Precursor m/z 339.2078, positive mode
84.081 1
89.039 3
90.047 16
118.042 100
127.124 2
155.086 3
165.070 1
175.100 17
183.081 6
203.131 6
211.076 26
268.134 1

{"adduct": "[M+H]+", "candidate_formulas": "C12H28FN6O2P (+2.9 ppm), C21H26N2O2 (+3.2 ppm), C16H27ClN6 (+5.8 ppm); 28 CHNOPSFCl formulas within 10 ppm", "formula": "C21H26N2O2", "fragments": "211.076 C14H11O2+; 183.081 C13H11O+; 175.100 C11H13NO+; 118.042 C8H6O+; 90.047 C7H6+", "smiles": "CCN1CCCN(C(=O)c2ccc(COc3ccccc3)cc2)CC1", "instrument": "Bruker timsTOF Pro 2", "collision_energy": "40 eV", "ccs": "191.3"}
